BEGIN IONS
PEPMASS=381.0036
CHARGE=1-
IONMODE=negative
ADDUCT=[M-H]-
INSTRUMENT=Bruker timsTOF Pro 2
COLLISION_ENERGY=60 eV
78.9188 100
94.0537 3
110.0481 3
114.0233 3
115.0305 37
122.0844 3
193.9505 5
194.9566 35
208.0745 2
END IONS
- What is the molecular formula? C14H15BrN4O2S
- Please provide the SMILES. N(c1cc(Br)ccc1C#N)S(=O)(=O)c1c(C)nn(CC)c1C
